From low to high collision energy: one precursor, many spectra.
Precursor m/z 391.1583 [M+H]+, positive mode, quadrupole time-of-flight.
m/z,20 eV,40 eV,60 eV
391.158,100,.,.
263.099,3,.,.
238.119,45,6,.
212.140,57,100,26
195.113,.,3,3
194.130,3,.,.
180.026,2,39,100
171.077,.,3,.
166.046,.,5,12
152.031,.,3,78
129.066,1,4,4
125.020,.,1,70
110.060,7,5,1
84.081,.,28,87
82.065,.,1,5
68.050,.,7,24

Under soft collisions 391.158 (C19H21F2N4O3+) leads; under hard collisions 180.026 (C9H4F2NO+) leads.
Top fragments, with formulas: 238.119 C11H16N3O3+; 180.026 C9H4F2NO+; 152.031 C8H4F2N+; 84.081 C5H10N+; 68.050 C4H6N+
Candidate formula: C19H20F2N4O3
Enter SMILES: O=C(c1cc2c(F)c(F)ccc2[nH]1)N1CCC(N2C(=O)OC3CNCC32)CC1
